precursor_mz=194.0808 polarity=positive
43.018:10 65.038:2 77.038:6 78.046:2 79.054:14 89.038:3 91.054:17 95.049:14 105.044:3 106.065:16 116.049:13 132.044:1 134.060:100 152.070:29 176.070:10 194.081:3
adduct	[M+H]+
neutral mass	193.0739
formula	C10H11NO3
fragments	152.070 C8H10NO2+, 134.060 C8H8NO+, 106.065 C7H8N+, 95.049 C6H7O+, 91.054 C7H7+
smiles	N(C)(C(C)=O)c1ccccc1C(=O)O
instrument	Orbitrap ID-X
collision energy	stepped or merged NCE 15/20/60
